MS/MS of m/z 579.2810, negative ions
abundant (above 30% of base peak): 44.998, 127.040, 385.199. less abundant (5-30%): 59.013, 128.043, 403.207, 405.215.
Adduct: [M+HCOO]-
Candidate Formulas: C29H42O9 (-0.2 ppm), C28H46ClF2O3P (-2.5 ppm), C21H34F4N10O2 (+4.8 ppm); 132 CHNOPSFCl formulas within 5 ppm
Formula: C29H42O9
Precursor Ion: C30H43O11-
Fragments: 127.040 C6H7O3-; 59.013 C2H3O2-; 44.998 CHO2-
Class: Lipids and lipid-like molecules / Steroids and steroid derivatives
Np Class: Terpenoids > Steroids
Smiles: CC1OC(OC2CCC3(C=O)C4CCC5(C)C(C6=CC(=O)OC6)CCC5(O)C4CCC3(O)C2)CC(O)C1O
Main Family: Brassicaceae
Instrument: Orbitrap ID-X
Collision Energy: 30% (normalized)
